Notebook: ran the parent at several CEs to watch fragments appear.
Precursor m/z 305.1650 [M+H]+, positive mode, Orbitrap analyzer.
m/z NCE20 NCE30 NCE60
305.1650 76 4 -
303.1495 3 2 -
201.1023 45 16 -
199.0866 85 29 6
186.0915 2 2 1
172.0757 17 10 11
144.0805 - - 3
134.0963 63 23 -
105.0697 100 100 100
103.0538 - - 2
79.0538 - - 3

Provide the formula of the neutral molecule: C20H20N2O. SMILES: Cc1ccc(CN2CCc3[nH]c4ccccc4c(=O)c3C2)cc1.
